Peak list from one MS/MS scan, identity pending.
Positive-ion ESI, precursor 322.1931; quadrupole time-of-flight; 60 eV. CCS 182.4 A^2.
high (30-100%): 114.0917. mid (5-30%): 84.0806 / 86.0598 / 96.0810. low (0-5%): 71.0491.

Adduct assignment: [M+H]+. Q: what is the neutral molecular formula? C17H24FN3O2. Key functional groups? amide, alcohol, tertiary amine, aniline nitrogen, benzene ring, piperidine, piperazine. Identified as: 1-[4-(2-fluorophenyl)piperazin-1-yl]-2-(3-hydroxypiperidin-1-yl)ethan-1-one. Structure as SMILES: O=C(CN1CCCC(O)C1)N1CCN(c2ccccc2F)CC1.
